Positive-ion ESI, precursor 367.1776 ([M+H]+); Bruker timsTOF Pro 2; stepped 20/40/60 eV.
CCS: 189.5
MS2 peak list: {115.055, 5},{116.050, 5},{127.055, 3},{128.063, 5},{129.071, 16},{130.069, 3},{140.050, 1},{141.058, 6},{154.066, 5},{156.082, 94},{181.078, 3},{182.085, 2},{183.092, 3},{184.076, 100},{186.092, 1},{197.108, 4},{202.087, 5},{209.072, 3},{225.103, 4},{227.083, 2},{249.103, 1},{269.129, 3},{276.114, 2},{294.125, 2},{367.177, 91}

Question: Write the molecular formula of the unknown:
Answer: C20H22N4O3
Question: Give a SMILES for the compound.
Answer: CCc1nnc(C2CC(O)CN2C(=O)c2cc3cc(C)ccc3nc2C)o1
